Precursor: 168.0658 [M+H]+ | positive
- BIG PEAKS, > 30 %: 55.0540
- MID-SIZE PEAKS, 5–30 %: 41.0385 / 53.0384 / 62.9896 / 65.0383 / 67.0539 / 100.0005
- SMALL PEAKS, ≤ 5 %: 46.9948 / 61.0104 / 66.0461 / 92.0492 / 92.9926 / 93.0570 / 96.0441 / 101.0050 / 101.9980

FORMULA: C8H9NO3
FRAGMENTS: 93.0570 C6H7N+, 55.0540 C4H7+, 53.0384 C4H5+, 41.0385 C3H5+
GROUPS: carboxylic acid
SMILES: O=C(O)c1coc(CC2CC2)n1
INSTRUMENT: Orbitrap ID-X
COLLISION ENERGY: 60% (normalized)
